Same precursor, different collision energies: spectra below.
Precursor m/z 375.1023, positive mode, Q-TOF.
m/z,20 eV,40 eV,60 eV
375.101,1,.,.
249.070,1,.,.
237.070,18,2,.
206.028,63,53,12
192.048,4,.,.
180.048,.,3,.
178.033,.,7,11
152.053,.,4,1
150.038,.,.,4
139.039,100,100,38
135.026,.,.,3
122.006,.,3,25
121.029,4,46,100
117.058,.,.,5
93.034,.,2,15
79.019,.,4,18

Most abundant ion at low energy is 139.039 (C7H7O3+); at high energy it is 121.029 (C7H5O2+).
1. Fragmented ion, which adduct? [M+H]+
2. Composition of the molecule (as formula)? C18H18N2O5S
3. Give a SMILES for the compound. Cc1oc(CN(C)C(=O)c2ccc3c(c2)NC(=O)C(C)S3)cc1C(=O)O
